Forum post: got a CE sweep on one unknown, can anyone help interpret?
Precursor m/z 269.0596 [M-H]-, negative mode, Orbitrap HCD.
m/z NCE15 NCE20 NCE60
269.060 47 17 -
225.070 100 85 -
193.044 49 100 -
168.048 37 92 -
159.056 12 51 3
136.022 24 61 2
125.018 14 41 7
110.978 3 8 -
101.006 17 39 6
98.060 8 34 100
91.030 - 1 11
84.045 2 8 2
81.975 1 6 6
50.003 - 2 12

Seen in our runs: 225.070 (C10H13N2O2S-) tops the low-energy scan, 98.060 (C5H8NO-) tops the high-energy scan.
1. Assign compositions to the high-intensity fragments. 225.070 C10H13N2O2S-, 193.044 C9H9N2OS-, 125.018 C5H5N2S-, 98.060 C5H8NO-, 50.003 C3N-
2. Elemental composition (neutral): C11H14N2O4S
3. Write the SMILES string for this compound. C(c1csnc1OC)N(C)C(=O)C1(C(=O)O)CC1
